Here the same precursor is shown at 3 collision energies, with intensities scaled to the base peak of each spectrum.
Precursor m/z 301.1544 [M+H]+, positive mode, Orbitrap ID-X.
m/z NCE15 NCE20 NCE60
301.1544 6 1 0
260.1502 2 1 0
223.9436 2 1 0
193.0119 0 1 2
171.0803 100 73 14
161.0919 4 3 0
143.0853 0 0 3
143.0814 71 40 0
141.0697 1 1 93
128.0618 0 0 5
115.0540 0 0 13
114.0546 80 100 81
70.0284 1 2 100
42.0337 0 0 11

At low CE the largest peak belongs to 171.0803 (C12H11O+); by high CE, 70.0284 (C3H4NO+) is largest.
- What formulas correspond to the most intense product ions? 171.0803 C12H11O+, 143.0814 C6H11N2O2+, 141.0697 C11H9+, 115.0540 C9H7+, 114.0546 C5H8NO2+, 70.0284 C3H4NO+, 42.0337 C2H4N+
- Which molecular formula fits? C17H20N2O3
- Can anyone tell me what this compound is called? N-[(2-methoxynaphthalen-1-yl)methyl]morpholine-4-carboxamide
- Any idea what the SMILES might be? COc1ccc2ccccc2c1CNC(=O)N1CCOCC1
